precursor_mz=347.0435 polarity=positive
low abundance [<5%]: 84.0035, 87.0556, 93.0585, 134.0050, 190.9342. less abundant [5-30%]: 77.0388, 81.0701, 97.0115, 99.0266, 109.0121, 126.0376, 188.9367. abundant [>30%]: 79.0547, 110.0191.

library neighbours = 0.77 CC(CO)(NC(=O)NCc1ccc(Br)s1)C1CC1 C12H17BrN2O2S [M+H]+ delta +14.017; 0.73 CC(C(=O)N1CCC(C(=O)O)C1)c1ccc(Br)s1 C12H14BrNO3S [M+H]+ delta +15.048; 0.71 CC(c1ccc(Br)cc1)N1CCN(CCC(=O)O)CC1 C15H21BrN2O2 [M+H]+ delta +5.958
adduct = [M+H]+
formula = C13H19BrN2O2S
precursor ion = C13H20BrN2O2S+
fragments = 188.9367 C6H6BrS+, 126.0376 C6H8NS+, 110.0191 C6H6S+, 99.0266 C5H7S+, 97.0115 C5H5S+, 81.0701 C6H9+, 79.0547 C6H7+, 77.0388 C6H5+
rdbe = 5
smiles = O=C(NCCc1ccc(Br)s1)NC1(CCO)CCC1
instrument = Bruker timsTOF Pro 2
collision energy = 60 eV
ccs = 164.9
